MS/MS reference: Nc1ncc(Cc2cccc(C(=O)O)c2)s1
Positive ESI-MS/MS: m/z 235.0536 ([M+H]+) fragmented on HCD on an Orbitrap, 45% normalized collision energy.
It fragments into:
Mass,rel. int.
79.0537,0.060
107.0488,0.072
113.0164,0.235
130.0648,0.086
135.0437,1.000
155.0601,0.052
217.0430,0.058
235.0535,0.203
